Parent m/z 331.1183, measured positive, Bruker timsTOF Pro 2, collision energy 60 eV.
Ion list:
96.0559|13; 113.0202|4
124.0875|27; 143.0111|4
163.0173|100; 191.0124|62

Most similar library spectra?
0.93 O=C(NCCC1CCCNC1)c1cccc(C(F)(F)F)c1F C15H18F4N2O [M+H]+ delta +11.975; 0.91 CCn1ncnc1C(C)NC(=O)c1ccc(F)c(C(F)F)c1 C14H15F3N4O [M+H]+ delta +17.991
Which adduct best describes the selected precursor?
[M+H]+
Assigned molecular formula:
C14H14F4N4O
Known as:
2-fluoro-N-[3-(5-methyl-1H-1,2,4-triazol-3-yl)propyl]-3-(trifluoromethyl)benzamide
Structural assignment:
Cc1nc(CCCNC(=O)c2cccc(C(F)(F)F)c2F)n[nH]1
